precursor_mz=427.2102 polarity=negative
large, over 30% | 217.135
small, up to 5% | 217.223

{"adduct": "[M+HCOO]-", "neutral_mass": "382.2117", "formula": "C20H26N6O2", "fragments": "217.135 C13H17N2O-", "name": "1-[4-(azepane-1-carbonyl)phenyl]-3-{5H,6H,7H,8H-[1,2,4]triazolo[1,5-a]pyridin-8-yl}urea", "smiles": "O=C(Nc1ccc(C(=O)N2CCCCCC2)cc1)NC1CCCn2ncnc21", "instrument": "Bruker timsTOF Pro 2", "collision_energy": "40 eV", "ccs": "215.8"}
